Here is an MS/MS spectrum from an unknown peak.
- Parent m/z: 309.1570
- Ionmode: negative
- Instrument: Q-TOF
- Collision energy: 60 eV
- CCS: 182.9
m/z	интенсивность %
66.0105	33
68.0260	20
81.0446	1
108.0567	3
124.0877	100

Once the [M-H]- adduct is accounted for, M = 309.1570 + 1.0073 = 310.1643 Da.
Accurate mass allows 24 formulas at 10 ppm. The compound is C14H22N4O4 (+0.6 ppm, 6 rings plus double bonds).
Peak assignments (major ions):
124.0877 C6H10N3-, loss of C8H11NO4
68.0260 C2H2N3-, loss of C12H19NO4
66.0105 C2N3-, loss of C12H21NO4
Give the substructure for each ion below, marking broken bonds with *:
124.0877 *c1ncn(C(C)(C)C)n1
68.0260 *c1ncn(*)n1
66.0105 *c1ncn(*)n1
Best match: CC(C)(C)n1cnc(C(=O)NC2(CC(=O)O)CCCOC2)n1 [C14H22N4O4]
